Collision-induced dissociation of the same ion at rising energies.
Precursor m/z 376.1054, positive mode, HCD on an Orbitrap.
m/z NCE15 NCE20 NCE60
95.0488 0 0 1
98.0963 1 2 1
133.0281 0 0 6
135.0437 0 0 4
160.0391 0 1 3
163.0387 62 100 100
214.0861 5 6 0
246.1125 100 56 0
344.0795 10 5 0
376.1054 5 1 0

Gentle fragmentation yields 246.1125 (C14H16NO3+) as the main ion, while stronger fragmentation makes 163.0387 (C9H7O3+) the main ion.
Adduct	[M+H]+
Fragments	246.1125 C14H16NO3+; 163.0387 C9H7O3+
Formula	C18H18ClN3O4
Smiles	c1(C(=O)N2CCCC(Oc3ncc(Cl)cn3)C2)ccccc1C(=O)OC
